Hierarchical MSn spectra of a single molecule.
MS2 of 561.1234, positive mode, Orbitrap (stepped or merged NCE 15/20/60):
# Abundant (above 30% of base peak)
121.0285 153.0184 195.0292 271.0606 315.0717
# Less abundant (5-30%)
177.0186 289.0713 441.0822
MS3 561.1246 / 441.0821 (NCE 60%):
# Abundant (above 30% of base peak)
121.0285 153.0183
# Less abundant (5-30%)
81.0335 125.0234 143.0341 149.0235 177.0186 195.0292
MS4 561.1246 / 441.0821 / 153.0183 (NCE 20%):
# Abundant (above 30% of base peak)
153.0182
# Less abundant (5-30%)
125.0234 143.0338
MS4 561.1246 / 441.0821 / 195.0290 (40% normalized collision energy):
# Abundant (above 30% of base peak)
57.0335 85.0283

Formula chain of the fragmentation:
C26H25O14+, minus C4H8O4 gives C22H17O10+, minus C15H12O6 gives C7H5O4+
C26H25O14+, minus C4H8O4 gives C22H17O10+, minus C13H10O5 gives C9H7O5+
adduct	[M+H]+
formula	C26H24O14
class	Organic oxygen compounds > Organooxygen compounds > Carbohydrates and carbohydrate conjugates
smiles	O=C(OC1C(c2c(O)cc(O)c(C(=O)c3ccc(O)cc3)c2O)OC(CO)C(O)C1O)c1cc(O)c(O)c(O)c1
